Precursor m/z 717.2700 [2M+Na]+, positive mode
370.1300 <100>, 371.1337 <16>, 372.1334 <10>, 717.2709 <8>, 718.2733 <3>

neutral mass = 347.1401
formula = C18H22ClN3O2
precursor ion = C36H44Cl2N6NaO4+
instrument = Bruker timsTOF Pro 2
collision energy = 20 eV
ccs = 274.9
